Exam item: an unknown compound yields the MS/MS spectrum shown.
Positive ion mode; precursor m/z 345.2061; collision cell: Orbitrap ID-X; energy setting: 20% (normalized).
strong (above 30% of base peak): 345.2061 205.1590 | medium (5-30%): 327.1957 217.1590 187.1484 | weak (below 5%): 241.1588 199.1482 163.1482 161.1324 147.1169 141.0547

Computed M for [M+H]+: 345.2061 - 1.0073 = 344.1988
How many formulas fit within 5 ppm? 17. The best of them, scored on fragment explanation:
C21H28O4 +0.2 ppm, 100%
C19H30F2OS +0.8 ppm, 96%
C11H26F2N6O4 +1.3 ppm, 95%
C14H25FN6O3 +4.7 ppm, 94%
Consensus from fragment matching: C21H28O4 (+0.2 ppm error, RDBE 8).
Key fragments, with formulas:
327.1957 C21H27O3+, loss of water (H2O)
217.1590 C15H21O+, loss of C6H8O3
205.1590 C14H21O+, loss of C7H8O3
187.1484 C14H19+, loss of C7H10O4
Bond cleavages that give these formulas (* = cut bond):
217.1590 *CC1C(*)(C)CCC2C(C)(C)C=CC(=O)C21C
205.1590 *C1C(*)(C)CCC2C(C)(C)C=CC(=O)C21C
Output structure C12(C)C(=O)C=CC(C)(C)C1CCC1(C)OC3=C(CC12)C(=O)CC(C)O3, formula C21H28O4.
